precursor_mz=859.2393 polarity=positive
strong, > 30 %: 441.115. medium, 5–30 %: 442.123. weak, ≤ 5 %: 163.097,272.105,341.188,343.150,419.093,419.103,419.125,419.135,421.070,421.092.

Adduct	[2M+Na]+
Formula	C20H17F3N4O3
Smiles	O=C(CN(CCC)C(=O)c1n[nH]c(=O)c2ccccc12)Nc1ccc(F)c(F)c1F
Instrument	Bruker timsTOF Pro 2
Collision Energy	20/40/60 eV combined
